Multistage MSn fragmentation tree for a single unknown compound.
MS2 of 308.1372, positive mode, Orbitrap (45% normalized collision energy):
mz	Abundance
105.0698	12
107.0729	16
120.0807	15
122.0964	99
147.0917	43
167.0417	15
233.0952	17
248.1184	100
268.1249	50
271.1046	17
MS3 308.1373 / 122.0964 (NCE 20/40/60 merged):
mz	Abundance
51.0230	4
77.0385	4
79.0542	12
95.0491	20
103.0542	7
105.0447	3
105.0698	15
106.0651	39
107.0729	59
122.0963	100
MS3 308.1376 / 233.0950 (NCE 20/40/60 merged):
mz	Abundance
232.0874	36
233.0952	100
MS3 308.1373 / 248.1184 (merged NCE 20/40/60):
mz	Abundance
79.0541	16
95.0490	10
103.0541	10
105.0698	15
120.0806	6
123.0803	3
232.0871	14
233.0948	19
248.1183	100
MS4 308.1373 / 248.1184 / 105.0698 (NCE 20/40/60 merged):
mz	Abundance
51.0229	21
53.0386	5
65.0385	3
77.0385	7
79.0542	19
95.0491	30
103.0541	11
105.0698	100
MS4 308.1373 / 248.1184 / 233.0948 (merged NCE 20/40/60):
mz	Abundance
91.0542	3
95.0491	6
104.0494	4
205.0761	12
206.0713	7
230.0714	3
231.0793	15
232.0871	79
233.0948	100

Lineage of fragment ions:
C16H17F3N3+, minus C8H5F3N2 gives C8H12N+
C16H17F3N3+, minus F3H3 gives C16H14N3+, minus C8H5N3 gives C8H9+
C16H17F3N3+, minus F3H3 gives C16H14N3+, minus CH3 gives C15H11N3+
- Identify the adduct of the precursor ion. [M+H]+
- Formula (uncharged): C16H16F3N3
- In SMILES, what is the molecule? Cc1cc(C)cc(NC(N)=Nc2ccccc2C(F)(F)F)c1
- Name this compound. 1A-116
